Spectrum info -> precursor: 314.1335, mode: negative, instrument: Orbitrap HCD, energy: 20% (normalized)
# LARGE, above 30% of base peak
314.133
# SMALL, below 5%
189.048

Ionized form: [M-H]-
Formula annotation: C17H21N3OS
Structure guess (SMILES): C1CC1c1nc2ccc(NC(=O)CCC3CCNC3)cc2s1
